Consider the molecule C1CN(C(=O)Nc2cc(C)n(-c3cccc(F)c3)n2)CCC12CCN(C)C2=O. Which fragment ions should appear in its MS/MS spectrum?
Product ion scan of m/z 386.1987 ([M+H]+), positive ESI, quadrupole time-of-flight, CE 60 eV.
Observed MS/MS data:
96.0815 <23%>,
135.0483 <45%>,
148.0562 <61%>,
149.0531 <36%>,
167.1183 <93%>,
169.1344 <66%>,
175.0677 <24%>,
218.0729 <100%>
CCS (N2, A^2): 198.5
